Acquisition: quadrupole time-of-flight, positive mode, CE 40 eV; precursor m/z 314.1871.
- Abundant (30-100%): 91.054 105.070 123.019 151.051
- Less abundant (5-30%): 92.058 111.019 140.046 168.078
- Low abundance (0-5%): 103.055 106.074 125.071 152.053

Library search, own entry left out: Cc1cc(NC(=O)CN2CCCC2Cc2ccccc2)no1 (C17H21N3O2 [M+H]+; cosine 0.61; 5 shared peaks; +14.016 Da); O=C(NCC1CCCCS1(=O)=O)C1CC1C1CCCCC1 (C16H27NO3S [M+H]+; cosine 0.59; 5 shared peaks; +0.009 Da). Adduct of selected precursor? [M+H]+. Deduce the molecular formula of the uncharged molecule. C18H23N3O2. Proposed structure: CC(C)CC(NC(=O)c1cnn2c1OCCC2)c1ccccc1. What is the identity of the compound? N-(3-methyl-1-phenylbutyl)-5H,6H,7H-pyrazolo[3,2-b][1,3]oxazine-3-carboxamide.
